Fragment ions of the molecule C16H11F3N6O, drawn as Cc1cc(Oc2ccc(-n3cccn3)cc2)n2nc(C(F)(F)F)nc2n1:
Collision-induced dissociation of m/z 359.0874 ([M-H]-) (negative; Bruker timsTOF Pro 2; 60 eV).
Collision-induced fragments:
Ion m/z = 66.010 93.038 119.035 132.999 133.012 147.031 159.055 161.007 174.017 175.020 177.001 189.035 216.023 262.087 293.074
height = 17 8 32 4 7 42 16 100 11 17 22 14 30 9 12
assignment = - - [C5H3N4-] - - [C6H3N4O-] [C9H7N2O-] - - - - - - - -
CCS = 181.4
